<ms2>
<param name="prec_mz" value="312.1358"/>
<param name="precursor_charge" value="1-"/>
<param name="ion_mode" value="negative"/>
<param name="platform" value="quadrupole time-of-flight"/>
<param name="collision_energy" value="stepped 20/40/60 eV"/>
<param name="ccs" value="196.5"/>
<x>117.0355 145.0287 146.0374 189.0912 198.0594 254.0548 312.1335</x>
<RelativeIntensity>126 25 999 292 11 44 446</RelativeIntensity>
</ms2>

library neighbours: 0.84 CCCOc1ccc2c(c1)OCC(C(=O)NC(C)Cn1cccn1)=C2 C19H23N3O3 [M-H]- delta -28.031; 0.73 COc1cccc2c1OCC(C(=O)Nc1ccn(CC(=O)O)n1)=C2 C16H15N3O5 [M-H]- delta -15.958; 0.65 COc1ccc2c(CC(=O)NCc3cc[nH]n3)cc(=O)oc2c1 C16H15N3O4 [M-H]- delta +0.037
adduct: [M-H]-
formula: C17H19N3O3
fragments: 189.0912 C12H13O2-, 146.0374 C7H4N3O-, 117.0355 C8H5O-
smiles: CCCOc1ccc2c(c1)OCC(C(=O)Nc1cnn(C)c1)=C2
